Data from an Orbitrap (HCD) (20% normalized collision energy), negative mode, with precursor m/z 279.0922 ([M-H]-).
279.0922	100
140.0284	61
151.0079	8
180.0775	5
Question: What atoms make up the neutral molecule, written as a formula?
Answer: C12H16N4O2S
Question: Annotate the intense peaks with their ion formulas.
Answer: 151.0079 C5H3N4S-; 140.0284 C5H6N3S-
Question: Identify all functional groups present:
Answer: alcohol; urea; piperidine
Question: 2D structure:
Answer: n1sc(NC(=O)N2CCC3(O)CC3C2)nc1C1CC1
